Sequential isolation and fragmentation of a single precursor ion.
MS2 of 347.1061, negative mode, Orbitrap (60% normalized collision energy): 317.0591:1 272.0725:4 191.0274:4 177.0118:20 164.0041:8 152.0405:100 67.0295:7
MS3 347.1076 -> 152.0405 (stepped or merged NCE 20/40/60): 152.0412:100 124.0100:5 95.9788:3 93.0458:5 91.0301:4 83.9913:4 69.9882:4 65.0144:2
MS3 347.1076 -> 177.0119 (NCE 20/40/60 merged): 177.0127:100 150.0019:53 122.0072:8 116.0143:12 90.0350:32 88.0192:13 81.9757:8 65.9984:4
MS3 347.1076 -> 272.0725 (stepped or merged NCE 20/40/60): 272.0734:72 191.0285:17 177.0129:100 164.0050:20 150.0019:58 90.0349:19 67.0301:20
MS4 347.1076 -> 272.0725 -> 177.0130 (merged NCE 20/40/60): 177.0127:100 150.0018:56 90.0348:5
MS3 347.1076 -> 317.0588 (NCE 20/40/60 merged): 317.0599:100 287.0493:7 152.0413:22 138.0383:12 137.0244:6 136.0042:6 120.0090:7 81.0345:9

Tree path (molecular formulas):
C17H19N2O4S- -(C10H11O4)-> C7H8N2S-
C17H19N2O4S- -(C2H6)-> C15H13N2O4S-
ADDUCT	[M-H]-
FORMULA	C17H20N2O4S
SMILES	COc1c(OC)cc(C(=O)Nc2nc3c(s2)CCCC3)cc1OC
